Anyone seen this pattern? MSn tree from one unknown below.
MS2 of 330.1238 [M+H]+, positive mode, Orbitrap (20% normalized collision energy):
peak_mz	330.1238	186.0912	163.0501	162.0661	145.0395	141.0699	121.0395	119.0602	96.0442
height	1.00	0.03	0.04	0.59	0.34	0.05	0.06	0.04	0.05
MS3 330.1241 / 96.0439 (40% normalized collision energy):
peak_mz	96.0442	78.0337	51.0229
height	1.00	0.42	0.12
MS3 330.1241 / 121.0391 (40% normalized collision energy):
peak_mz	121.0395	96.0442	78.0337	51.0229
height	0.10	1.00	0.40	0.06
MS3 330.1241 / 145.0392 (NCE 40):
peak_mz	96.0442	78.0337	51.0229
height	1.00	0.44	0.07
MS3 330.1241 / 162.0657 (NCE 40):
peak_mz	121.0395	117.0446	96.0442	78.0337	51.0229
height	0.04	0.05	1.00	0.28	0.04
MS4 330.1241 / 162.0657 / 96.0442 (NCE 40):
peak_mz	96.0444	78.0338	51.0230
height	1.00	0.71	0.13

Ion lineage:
C20H16N3O2+, minus C12H11NO gives C8H5N2O+
C20H16N3O2+, minus C12H8O gives C8H8N3O+
1. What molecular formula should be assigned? C20H15N3O2
2. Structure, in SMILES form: O=C(Cc1cccc2ccccc12)Nc1cc(-c2ccccn2)no1
3. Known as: 2-(NAPHTHALEN-1-YL)-N-[3-(PYRIDIN-2-YL)-1,2-OXAZOL-5-YL]ACETAMIDE
